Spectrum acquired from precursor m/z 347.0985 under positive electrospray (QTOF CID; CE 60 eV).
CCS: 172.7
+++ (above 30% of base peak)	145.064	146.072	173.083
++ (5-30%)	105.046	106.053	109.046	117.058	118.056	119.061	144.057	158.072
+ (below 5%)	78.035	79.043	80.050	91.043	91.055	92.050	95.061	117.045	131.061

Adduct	[M+H]+
Formula	C16H15FN4O2S
Smiles	O=S(=O)(Cc1cccc(F)c1)NCc1ccc(-n2cccn2)nc1
